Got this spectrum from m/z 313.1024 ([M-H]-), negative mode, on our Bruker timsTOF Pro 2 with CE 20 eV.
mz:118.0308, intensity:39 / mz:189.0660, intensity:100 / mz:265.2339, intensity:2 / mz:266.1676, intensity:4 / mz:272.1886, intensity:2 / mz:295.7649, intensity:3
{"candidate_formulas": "C17H18N2O2S (+2.5 ppm), C14H22ClF3S (+4.4 ppm), C10H18F3N4O2P (-7.2 ppm); 52 CHNOPSFCl formulas within 10 ppm", "formula": "C17H18N2O2S", "smiles": "CCNC(=O)c1cccc(NC(=O)c2cc3c(s2)CCC3)c1"}
